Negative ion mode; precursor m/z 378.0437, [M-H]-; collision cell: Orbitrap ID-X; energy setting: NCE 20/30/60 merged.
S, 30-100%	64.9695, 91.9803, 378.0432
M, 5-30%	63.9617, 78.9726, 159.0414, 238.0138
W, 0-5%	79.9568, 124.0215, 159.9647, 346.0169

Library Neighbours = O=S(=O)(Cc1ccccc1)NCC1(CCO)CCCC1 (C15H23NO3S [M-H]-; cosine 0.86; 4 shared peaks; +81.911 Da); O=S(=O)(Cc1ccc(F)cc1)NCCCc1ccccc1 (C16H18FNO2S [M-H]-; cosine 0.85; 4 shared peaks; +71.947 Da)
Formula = C15H16F3NO3S2
Smiles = COC(CNS(=O)(=O)Cc1ccc(C(F)(F)F)cc1)c1ccsc1
